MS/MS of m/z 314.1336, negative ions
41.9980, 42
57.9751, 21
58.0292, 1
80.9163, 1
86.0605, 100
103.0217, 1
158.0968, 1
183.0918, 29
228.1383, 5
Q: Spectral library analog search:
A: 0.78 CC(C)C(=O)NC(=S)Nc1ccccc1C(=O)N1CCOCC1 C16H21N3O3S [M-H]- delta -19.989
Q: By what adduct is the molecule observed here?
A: [M-H]-
Q: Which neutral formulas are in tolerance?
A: C9H23ClFN7S (+0.2 ppm), C11H20F3N3O4 (+0.9 ppm), C17H21N3OS (+1.1 ppm), C15H26NO2PS (-4.2 ppm); 16 CHNOPSFCl formulas within 5 ppm
Q: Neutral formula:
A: C17H21N3OS
Q: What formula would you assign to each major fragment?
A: 86.0605 C4H8NO-; 57.9751 CNS-; 41.9980 CNO-
Q: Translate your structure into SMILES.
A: CCCC(=O)NC(=S)Nc1ccc(C2(C#N)CCCC2)cc1
Q: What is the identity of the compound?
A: N-{[4-(1-cyanocyclopentyl)phenyl]carbamothioyl}butanamide
Q: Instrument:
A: Orbitrap ID-X
Q: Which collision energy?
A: NCE 60
